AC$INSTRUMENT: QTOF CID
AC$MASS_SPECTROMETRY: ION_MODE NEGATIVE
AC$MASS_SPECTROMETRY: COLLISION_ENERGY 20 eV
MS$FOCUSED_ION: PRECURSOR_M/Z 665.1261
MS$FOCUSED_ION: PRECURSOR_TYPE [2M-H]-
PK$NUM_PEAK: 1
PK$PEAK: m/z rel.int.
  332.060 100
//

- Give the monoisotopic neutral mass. 333.0671
- Based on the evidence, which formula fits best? C16H15NO5S
- Report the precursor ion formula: C32H29N2O10S2-
- Structure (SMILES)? O=C(O)CC(NC(=O)C1COc2ccccc2O1)c1cccs1
